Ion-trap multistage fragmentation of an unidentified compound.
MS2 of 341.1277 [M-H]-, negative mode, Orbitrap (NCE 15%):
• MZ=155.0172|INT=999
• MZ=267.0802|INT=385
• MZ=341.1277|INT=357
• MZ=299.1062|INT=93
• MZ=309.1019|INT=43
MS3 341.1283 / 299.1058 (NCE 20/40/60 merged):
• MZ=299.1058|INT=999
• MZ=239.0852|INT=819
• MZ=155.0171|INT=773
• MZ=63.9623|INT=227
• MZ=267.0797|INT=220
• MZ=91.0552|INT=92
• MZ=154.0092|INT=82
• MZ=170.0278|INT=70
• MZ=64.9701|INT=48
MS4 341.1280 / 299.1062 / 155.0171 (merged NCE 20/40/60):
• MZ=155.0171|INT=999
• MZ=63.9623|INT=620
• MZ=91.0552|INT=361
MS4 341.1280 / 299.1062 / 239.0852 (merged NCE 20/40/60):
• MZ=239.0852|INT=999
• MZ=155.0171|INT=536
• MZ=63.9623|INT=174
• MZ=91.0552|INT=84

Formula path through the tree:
C14H21N4O4S-, minus CH2N2 gives C13H19N2O4S-, minus C6H12N2O2 gives C7H7O2S-
C14H21N4O4S-, minus CH2N2 gives C13H19N2O4S-, minus C2H4O2 gives C11H15N2O2S-
Molecular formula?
C14H22N4O4S
Is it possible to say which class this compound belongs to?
Carboxylic acids and derivatives / Amino acids, peptides, and analogues
Identify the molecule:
Tame
Top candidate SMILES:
COC(=O)C(CCCN=C(N)N)NS(=O)(=O)c1ccc(C)cc1
